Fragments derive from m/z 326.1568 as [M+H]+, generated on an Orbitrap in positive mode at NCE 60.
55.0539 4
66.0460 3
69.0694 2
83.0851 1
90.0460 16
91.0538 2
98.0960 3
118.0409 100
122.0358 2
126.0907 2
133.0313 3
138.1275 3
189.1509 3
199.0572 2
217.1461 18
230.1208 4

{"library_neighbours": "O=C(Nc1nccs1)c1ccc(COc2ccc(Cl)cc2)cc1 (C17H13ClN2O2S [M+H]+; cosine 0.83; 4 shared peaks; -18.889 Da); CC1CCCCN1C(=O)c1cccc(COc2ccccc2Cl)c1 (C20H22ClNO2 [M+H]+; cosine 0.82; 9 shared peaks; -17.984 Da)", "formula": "C20H23NOS", "fragments": "217.1461 C14H19NO+, 118.0409 C8H6O+, 90.0460 C7H6+, 66.0460 C5H6+, 55.0539 C4H7+", "rdbe": "10", "class": "Benzene and substituted derivatives / Benzoic acids and derivatives", "smiles": "O=C(c1ccc(CSc2ccccc2)cc1)N1CCCCCC1"}
